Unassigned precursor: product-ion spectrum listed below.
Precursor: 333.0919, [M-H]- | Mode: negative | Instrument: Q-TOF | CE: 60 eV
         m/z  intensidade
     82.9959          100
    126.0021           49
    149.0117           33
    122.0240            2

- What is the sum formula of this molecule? C16H18N2O4S
- Identify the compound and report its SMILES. COc1ccc(OC(C)C)c(NC(=O)c2cc(C(N)=O)cs2)c1
